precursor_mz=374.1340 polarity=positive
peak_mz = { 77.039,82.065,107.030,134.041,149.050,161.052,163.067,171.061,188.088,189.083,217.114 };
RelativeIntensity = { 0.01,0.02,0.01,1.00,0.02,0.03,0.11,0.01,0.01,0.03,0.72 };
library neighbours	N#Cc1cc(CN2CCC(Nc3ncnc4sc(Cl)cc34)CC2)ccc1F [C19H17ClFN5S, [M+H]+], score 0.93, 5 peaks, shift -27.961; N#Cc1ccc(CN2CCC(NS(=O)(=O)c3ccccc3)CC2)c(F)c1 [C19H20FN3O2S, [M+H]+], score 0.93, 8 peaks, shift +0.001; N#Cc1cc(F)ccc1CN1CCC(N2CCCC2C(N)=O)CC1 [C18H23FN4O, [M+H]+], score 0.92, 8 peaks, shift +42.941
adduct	[M+H]+
neutral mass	373.1260
formula	C19H20FN3O2S
smiles	N#Cc1ccc(F)c(CN2CCC(NS(=O)(=O)c3ccccc3)CC2)c1
instrument	Bruker timsTOF Pro 2
collision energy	40 eV
ccs	185.0
